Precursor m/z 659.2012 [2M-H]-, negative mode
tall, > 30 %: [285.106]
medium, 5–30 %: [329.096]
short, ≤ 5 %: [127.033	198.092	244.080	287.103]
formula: C17H18N2O3S
fragments: 329.096 C17H17N2O3S-; 285.106 C16H17N2OS-; 127.033 C5H7N2S-
smiles: O=C(O)c1csc(CCNC(=O)C2CCc3ccccc3C2)n1
name: 2-{2-[(1,2,3,4-tetrahydronaphthalen-2-yl)formamido]ethyl}-1,3-thiazole-4-carboxylic acid
instrument: Bruker timsTOF Pro 2
collision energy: 40 eV
ccs: 247.9
